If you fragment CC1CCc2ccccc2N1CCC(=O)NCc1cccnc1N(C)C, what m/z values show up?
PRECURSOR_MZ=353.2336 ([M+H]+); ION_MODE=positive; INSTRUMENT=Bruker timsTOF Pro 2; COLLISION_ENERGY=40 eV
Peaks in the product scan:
strong (>30%): 160.1130 [C11H14N+]
medium (5-30%): 135.0924 [C8H11N2+] 118.0659 [C8H8N+]
weak (<5%): 130.0658 [C9H8N+] 132.0816 [C9H10N+] 123.0925 [C7H11N2+] 145.0897 [C10H11N+]
